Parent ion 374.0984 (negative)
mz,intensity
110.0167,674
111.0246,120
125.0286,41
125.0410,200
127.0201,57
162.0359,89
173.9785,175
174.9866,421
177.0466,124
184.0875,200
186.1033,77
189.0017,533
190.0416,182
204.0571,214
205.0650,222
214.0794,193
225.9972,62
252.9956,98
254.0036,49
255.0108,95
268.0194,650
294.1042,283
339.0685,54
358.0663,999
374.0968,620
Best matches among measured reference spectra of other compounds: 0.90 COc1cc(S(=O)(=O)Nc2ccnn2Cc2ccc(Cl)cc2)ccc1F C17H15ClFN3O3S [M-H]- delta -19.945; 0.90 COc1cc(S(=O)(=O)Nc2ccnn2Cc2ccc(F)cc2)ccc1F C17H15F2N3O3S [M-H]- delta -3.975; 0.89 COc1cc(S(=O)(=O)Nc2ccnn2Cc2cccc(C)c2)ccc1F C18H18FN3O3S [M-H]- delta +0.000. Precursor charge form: [M-H]-. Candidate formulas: C18H18FN3O3S (+1.0 ppm), C13H22ClN7S2 (-2.6 ppm), C23H15F2NO2 (-3.8 ppm); 118 CHNOPSFCl formulas within 10 ppm. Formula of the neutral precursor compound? C18H18FN3O3S. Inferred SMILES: COc1cc(S(=O)(=O)Nc2ccnn2Cc2ccc(C)cc2)ccc1F. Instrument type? Bruker timsTOF Pro 2. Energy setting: 40 eV. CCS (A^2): 179.4.
